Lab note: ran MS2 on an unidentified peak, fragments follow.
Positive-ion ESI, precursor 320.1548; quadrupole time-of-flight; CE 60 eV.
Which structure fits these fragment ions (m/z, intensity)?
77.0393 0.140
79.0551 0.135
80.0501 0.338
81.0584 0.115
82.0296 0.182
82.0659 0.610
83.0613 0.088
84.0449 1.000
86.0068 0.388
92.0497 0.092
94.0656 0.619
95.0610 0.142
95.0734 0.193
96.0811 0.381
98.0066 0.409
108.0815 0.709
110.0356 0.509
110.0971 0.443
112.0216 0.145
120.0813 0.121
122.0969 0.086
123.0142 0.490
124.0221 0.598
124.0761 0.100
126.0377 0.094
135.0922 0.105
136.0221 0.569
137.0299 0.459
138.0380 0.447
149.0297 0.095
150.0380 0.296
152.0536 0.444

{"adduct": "[M+H]+", "neutral_mass": "319.1467", "precursor_ion": "C15H22N5OS+", "formula": "C15H21N5OS", "groups": "amide; piperidine; thiazole", "smiles": "n1(C(C)C)nnc(C(=O)N2CCC(c3nccs3)CC2)c1C"}
